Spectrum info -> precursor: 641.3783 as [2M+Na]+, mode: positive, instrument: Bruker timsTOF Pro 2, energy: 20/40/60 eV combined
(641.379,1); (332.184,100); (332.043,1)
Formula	C17H27NO4
